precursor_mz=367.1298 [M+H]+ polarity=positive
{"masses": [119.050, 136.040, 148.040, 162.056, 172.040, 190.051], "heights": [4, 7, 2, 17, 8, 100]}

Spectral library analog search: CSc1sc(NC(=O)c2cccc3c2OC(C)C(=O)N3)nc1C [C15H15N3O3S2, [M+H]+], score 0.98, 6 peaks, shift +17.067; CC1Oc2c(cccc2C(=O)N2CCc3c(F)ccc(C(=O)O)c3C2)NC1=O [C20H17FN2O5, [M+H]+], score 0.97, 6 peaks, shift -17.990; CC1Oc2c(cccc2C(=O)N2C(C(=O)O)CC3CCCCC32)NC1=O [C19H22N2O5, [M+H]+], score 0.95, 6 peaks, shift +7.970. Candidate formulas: C13H23F5N2S2 (+0.7 ppm), C9H21ClF2N6O5 (-1.3 ppm), C20H18N2O5 (+2.6 ppm), C15H18F4N2O4 (+6.2 ppm), C13H18F4N6S (-6.7 ppm); 116 CHNOPSFCl formulas within 10 ppm. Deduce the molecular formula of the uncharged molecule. C20H18N2O5. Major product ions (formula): 190.051 C10H8NO3+; 172.040 C10H6NO2+; 162.056 C9H8NO2+; 136.040 C7H6NO2+; 119.050 C8H7O+. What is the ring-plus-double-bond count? 13. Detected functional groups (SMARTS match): carboxylic acid; amide; lactam; benzene ring. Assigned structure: CC1Oc2c(cccc2C(=O)N2CCc3cccc(C(=O)O)c3C2)NC1=O. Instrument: Bruker timsTOF Pro 2. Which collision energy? 40 eV. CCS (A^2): 182.0.
